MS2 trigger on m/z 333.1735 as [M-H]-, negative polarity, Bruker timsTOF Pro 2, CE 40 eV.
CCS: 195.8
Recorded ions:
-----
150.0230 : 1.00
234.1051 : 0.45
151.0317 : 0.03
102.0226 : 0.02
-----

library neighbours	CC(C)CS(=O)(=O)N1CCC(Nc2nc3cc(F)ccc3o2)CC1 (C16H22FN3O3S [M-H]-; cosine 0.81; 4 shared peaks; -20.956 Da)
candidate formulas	C18H27N2O2P (-0.7 ppm), C17H23FN4O2 (+0.8 ppm), C16H27FO6 (+4.8 ppm), C12H26N6O3S (+6.2 ppm), C19H26O5 (+8.2 ppm); 30 CHNOPSFCl formulas within 10 ppm
formula	C17H23FN4O2
fragments	234.1051 C12H13FN3O-; 151.0317 C7H4FN2O-; 150.0230 C7H3FN2O-
smiles	CC(C)(C)NC(=O)N1CCC(Nc2nc3cc(F)ccc3o2)CC1
